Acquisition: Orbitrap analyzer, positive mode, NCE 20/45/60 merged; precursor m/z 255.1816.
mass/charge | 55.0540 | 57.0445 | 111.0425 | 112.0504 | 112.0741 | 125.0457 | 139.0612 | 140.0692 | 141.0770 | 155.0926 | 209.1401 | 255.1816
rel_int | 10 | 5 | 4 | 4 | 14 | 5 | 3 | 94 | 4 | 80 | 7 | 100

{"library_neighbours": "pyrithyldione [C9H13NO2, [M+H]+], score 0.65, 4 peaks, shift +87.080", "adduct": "[M+H]+", "candidate_formulas": "C12H22N4O2 (+0.2 ppm), C7H23ClN8 (+3.6 ppm), C9H23FN4O3 (-4.3 ppm)", "formula": "C12H22N4O2", "fragments": "209.1401 C10H17N4O+, 155.0926 C6H11N4O+, 141.0770 C5H9N4O+, 140.0692 C5H8N4O+, 112.0741 C4H8N4+, 55.0540 C4H7+", "groups": "alcohol, methoxy, pyrimidine", "smiles": "CCCCC(CO)Nc1nc(NC)ncc1OC", "name": "Interferon receptor agonist"}
